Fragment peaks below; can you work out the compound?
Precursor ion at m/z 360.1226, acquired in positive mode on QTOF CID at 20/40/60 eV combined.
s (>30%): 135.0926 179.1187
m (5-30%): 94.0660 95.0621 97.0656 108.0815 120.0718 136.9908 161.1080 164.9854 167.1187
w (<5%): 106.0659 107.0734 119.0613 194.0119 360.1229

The [M+H]+ assignment implies a neutral mass of 360.1226 - 1.0073 = 359.1153 Da.
Formula: C17H18ClN5O2, +1.2 ppm, RDBE 11 (one of 88 candidates at 10 ppm).
Here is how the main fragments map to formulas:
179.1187 C10H15N2O+, loss of C7H4ClN3O
167.1187 C9H15N2O+, loss of C8H4ClN3O
161.1080 C10H13N2+, loss of C7H6ClN3O2
135.0926 C8H11N2+, loss of C9H8ClN3O2
95.0621 C5H7N2+, loss of C12H12ClN3O2
Fragment-to-structure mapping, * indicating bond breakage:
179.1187 *CC1CCCOC1c1cnn(C)c1
167.1187 *C1CCCOC1c1cnn(C)c1
95.0621 *C(*)c1cnn(C)c1
Taken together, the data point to 3-chloro-5-cyano-N-{[(2R,3S)-2-(1-methyl-1H-pyrazol-4-yl)oxan-3-yl]methyl}pyridine-2-carboxamide (C17H18ClN5O2; c1(C2OCCCC2CNC(=O)c2ncc(C#N)cc2Cl)cnn(C)c1).
